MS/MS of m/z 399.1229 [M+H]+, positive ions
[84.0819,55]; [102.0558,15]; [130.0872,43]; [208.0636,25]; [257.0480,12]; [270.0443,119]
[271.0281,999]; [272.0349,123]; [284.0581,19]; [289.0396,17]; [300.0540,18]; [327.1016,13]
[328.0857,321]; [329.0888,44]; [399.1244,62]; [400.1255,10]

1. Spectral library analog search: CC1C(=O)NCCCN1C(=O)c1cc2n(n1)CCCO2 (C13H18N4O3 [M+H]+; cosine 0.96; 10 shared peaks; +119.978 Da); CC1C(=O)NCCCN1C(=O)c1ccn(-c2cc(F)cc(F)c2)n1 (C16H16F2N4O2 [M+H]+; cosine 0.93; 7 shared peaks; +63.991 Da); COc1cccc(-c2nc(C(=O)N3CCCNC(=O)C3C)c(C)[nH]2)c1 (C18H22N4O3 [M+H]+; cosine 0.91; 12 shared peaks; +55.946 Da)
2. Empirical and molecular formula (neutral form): C20H19ClN4O3
3. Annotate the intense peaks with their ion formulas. 328.0857 C17H15ClN3O2+; 270.0443 C14H9ClN3O+; 84.0819 C5H10N+
4. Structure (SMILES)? c1(-c2cc(C(=O)N3CCCNC(=O)C3C)nn2-c2ccc(Cl)cc2)ccco1
5. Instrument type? Bruker timsTOF Pro 2
6. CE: 40 eV
7. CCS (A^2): 194.5
